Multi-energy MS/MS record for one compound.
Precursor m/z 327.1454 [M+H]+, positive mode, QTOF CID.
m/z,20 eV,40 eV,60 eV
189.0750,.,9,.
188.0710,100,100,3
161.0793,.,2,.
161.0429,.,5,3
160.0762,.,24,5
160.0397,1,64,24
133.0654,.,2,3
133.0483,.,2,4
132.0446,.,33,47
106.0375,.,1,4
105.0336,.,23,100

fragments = 188.0710 C11H10NO2+, 160.0762 C10H10NO+, 160.0397 C9H6NO2+, 132.0446 C8H6NO+
formula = C17H18N4O3
smiles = CCOc1ccc2cc(C(=O)NCc3nc(C4CC4)no3)[nH]c2c1
